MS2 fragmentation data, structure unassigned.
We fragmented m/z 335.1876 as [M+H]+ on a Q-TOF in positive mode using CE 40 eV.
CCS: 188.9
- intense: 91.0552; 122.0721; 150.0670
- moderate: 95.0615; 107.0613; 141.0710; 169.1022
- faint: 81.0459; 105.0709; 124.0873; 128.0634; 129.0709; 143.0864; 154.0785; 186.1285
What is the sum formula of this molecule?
C20H22N4O
Identify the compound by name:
N-[(2-methylpyrimidin-4-yl)methyl]-3-phenyl-8-azabicyclo[3.2.1]oct-2-ene-8-carboxamide
Connectivity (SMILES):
Cc1nccc(CNC(=O)N2C3C=C(c4ccccc4)CC2CC3)n1
